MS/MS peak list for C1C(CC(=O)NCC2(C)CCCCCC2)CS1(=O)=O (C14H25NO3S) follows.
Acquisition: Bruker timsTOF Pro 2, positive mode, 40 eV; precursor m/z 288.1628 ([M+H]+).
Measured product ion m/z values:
> 30 %: 84.0445 / 98.0602 / 111.1171 / 112.0758 / 113.0835 / 119.0165 / 147.0116
5–30 %: 81.0698 / 123.1170 / 129.0008 / 140.1439 / 208.1705
Ion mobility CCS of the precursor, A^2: 172.6
